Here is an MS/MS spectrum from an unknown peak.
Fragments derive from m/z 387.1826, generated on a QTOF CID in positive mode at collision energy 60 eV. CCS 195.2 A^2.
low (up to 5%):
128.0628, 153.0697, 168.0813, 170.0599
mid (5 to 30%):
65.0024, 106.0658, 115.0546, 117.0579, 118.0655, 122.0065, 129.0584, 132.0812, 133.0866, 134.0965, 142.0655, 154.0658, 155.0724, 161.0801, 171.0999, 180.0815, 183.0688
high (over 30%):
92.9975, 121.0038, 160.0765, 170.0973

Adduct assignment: [M+H]+. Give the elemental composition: C23H22N4O2. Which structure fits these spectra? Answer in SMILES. CC1Cc2ccccc2N1C(=O)c1cc(C(=O)N2c3ccccc3CC2C)[nH]n1. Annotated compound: 2-methyl-1-[5-(2-methyl-2,3-dihydro-1H-indole-1-carbonyl)-1H-pyrazole-3-carbonyl]-2,3-dihydro-1H-indole.
